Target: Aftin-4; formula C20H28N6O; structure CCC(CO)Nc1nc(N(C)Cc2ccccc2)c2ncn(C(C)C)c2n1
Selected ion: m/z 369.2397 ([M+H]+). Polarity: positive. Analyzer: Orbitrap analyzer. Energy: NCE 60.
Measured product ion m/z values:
91.054|90
163.073|7
164.081|37
178.109|10
205.120|64
206.128|23
219.136|15
247.167|100
